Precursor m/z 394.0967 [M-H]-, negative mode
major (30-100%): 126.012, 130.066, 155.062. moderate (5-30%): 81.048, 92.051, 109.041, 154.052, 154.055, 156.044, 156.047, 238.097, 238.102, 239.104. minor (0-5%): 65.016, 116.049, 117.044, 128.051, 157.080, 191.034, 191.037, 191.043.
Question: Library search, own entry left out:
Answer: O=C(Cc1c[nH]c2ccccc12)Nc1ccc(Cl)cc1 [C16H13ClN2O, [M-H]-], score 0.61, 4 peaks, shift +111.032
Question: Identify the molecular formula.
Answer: C21H18ClN3O3
Question: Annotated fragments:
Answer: 156.047 C10H6NO-; 155.062 C10H7N2-; 130.066 C9H8N-; 109.041 C5H5N2O-; 81.048 C4H5N2-
Question: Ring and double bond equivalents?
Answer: 14
Question: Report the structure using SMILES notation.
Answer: Cc1cc(C(=O)N2Cc3ccccc3CC2C(=O)O)nn1-c1ccccc1Cl
Question: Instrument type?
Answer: Bruker timsTOF Pro 2
Question: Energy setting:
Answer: 60 eV
Question: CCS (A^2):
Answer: 198.0
